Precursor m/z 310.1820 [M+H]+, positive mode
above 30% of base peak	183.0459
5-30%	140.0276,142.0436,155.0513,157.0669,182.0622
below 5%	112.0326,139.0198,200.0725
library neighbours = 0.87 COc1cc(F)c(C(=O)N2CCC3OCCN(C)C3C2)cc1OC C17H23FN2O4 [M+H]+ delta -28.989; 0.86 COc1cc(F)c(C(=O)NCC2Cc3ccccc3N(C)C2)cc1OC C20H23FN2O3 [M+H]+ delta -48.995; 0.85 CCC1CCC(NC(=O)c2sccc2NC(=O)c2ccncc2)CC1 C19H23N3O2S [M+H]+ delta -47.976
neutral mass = 309.1740
formula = C17H24FNO3
groups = amide, methoxy, benzene ring, aryl fluoride
smiles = COc1cc(F)c(C(=O)N(CC2CC2C)C(C)C)cc1OC
instrument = Bruker timsTOF Pro 2
collision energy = 40 eV
ccs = 173.3
